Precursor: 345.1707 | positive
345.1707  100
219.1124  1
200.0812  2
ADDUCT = [M+H]+
NEUTRAL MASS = 344.1637
FORMULA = C21H20N4O
SMILES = CCc1cccc(C)c1Nc1c(-c2ccccc2O)nc2cnccn12
INSTRUMENT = Orbitrap ID-X
COLLISION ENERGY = 20% (normalized)
